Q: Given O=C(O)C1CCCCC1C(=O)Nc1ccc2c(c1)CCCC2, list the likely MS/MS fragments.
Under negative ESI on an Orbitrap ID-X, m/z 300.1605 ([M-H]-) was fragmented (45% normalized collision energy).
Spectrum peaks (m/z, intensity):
          Ion m/z RelativeIntensity        Annotation
=====================================================
         146.0968               100          C10H12N-
         256.1697                83         C17H22NO-
         153.0549                73           C8H9O3-
         254.1541                40         C17H20NO-
         109.0652                31            C7H9O-
         282.1491                20        C18H20NO2-
         300.1595                 6        C18H22NO3-
         125.0602                 3           C7H9O2-
